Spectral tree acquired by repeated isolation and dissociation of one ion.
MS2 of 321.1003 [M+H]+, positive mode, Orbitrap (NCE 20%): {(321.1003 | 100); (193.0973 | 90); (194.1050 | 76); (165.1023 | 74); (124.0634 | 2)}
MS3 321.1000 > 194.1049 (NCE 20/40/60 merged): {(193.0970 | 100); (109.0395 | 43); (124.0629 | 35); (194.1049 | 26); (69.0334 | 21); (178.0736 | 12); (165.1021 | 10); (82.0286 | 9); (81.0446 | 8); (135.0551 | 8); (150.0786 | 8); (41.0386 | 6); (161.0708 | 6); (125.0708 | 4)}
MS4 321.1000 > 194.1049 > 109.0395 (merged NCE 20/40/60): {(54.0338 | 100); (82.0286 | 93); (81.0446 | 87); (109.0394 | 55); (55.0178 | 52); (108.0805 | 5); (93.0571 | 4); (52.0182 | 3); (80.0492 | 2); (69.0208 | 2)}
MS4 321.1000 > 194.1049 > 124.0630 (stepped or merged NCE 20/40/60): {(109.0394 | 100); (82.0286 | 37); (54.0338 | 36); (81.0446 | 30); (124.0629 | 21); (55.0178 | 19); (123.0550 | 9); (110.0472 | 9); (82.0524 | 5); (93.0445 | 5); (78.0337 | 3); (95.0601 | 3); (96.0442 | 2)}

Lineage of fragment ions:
C16H18ClN2O3+ -(C6H4ClO)-> C10H14N2O2+ -(C5H9O)-> C5H5N2O+
C16H18ClN2O3+ -(C6H4ClO)-> C10H14N2O2+ -(C4H6O)-> C6H8N2O+
1. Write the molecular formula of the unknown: C16H17ClN2O3
2. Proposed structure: COc1ccc(NC(=O)C(C)(C)Oc2ccc(Cl)cc2)cn1
